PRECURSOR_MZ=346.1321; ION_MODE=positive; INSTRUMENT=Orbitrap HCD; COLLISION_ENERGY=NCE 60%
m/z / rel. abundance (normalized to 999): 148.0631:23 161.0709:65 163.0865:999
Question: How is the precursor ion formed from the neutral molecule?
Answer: [M+H]+
Question: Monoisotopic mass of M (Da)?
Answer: 345.1244
Question: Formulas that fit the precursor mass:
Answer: C18H20ClN3O2 (+1.2 ppm), C17H20N3O3P (+1.7 ppm), C10H18F3N5O5 (-3.4 ppm); 31 CHNOPSFCl formulas within 5 ppm
Question: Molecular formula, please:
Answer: C18H20ClN3O2
Question: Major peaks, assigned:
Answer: 163.0865 C9H11N2O+, 161.0709 C9H9N2O+
Question: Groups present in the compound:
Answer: amide, benzene ring, aryl chloride
Question: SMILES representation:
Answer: Cn1nc2c(cc1=O)CC(NC(=O)CCc1cccc(Cl)c1)CC2
